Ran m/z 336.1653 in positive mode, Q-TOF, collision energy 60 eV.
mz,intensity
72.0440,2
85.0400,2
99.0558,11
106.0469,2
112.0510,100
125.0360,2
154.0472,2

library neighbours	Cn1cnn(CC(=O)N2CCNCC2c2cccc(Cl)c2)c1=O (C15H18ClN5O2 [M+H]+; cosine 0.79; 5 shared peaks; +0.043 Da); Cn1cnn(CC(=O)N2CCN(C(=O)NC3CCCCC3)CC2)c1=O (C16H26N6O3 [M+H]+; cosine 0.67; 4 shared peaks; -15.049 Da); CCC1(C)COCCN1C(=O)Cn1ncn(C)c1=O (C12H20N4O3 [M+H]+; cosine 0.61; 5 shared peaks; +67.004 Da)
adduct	[M+H]+
neutral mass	335.1569
candidate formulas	C10H21F4N5O3 (-0.1 ppm), C10H22ClN9O2 (-1.4 ppm), C13H20F3N5O2 (+3.3 ppm), C15H21N5O4 (-4.0 ppm); 32 CHNOPSFCl formulas within 10 ppm
formula	C13H20F3N5O2
precursor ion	C13H21F3N5O2+
fragments	112.0510 C4H6N3O+
smiles	Cn1cnn(CC(=O)N2CCN(CC(F)(F)F)CC2(C)C)c1=O
